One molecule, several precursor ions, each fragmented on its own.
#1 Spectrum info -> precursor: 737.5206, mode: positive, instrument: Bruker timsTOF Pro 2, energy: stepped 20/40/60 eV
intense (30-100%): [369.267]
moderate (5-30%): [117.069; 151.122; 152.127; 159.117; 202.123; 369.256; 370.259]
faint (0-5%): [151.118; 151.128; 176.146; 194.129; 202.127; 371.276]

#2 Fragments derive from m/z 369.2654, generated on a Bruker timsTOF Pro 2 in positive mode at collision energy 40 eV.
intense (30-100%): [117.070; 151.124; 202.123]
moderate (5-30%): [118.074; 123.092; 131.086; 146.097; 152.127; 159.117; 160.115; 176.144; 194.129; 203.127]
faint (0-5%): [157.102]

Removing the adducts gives 368.2567 from 737.5206 as [2M+H]+, 368.2581 from 369.2654 as [M+H]+.
1. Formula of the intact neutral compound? C22H32N4O
2. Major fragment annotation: from the [2M+H]+ precursor, 202.123 C13H16NO+; 194.129 C10H16N3O+; 159.117 C12H15+; 151.122 C9H15N2+; 117.069 C9H9+
3. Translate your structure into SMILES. c1ccc2c(c1)C(C)(C)CN(C(=O)NC(C)Cc1c(C)nn(C)c1C)CC2
